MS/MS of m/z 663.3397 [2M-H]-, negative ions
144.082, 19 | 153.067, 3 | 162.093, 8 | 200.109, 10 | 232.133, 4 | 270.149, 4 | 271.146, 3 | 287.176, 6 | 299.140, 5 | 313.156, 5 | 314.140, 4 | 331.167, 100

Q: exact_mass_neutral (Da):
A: 332.1736
Q: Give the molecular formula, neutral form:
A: C18H24N2O4
Q: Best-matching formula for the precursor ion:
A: C36H47N4O8-
Q: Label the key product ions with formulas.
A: 331.167 C18H23N2O4-, 200.109 C13H14NO-, 144.082 C10H10N-
Q: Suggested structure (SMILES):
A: C1(C(=O)NCC2(c3ccccc3OC)CC2)CCC(C(=O)O)NC1
Q: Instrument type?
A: Bruker timsTOF Pro 2
Q: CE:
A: 60 eV
Q: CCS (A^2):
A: 261.8
